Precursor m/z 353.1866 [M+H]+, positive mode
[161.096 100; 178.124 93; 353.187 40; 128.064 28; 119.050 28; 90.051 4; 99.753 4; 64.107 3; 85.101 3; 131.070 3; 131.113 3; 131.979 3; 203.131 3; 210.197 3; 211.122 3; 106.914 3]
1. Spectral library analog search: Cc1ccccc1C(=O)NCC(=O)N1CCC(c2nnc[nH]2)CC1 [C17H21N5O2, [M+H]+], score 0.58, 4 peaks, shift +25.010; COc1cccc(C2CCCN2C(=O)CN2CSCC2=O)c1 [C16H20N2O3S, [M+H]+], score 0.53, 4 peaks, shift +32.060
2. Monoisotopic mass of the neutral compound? 352.1787
3. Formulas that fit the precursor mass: C15H30Cl2N4O (-1.0 ppm), C12H26FN6O3P (+1.5 ppm), C21H24N2O3 (+1.8 ppm), C16H25ClN6O (+4.2 ppm), C14H29FN4OS2 (+7.5 ppm); 50 CHNOPSFCl formulas within 10 ppm
4. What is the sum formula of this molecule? C21H24N2O3
5. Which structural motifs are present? amide, methoxy, benzene ring, pyrrolidine
6. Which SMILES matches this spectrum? c1cccc(CC(=O)NCC(=O)N2CCCC2c2ccc(OC)cc2)c1
7. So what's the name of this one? N-{2-[2-(4-methoxyphenyl)pyrrolidin-1-yl]-2-oxoethyl}-2-phenylacetamide
8. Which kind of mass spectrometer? Bruker timsTOF Pro 2
9. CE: 20/40/60 eV combined
10. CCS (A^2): 261.9
